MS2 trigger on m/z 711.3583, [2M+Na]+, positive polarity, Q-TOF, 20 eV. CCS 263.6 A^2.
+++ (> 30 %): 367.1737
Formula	C18H24N4O3
Fragments	367.1737 C18H24N4NaO3+
